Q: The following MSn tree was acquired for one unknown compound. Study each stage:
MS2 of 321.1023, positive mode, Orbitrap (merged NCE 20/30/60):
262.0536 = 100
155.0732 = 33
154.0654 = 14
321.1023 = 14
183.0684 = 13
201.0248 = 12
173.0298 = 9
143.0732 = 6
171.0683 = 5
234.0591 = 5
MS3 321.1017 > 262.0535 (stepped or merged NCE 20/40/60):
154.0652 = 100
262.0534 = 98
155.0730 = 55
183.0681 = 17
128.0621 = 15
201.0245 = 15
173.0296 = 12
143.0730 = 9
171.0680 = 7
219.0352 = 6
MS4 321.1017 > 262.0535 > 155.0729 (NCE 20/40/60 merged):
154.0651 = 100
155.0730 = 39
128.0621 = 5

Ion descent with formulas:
C14H17N4O3S+ -(CH5N3)-> C13H12NO3S+ -(C2H3O3S)-> C11H9N+
Adduct	[M+H]+
Formula	C14H16N4O3S
Class	Pyrroles / Substituted pyrroles
Smiles	Cc1cc(-n2cccc2)c(S(C)(=O)=O)cc1C(=O)N=C(N)N
Name	Eniporide
